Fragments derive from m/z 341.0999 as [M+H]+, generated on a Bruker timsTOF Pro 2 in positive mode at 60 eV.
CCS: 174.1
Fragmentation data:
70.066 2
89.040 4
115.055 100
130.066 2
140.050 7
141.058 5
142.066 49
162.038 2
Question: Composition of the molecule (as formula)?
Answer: C15H20N2O3S2
Question: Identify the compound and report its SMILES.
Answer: CSCC(C)(O)CNS(=O)(=O)c1cccc2cc(C)cnc12
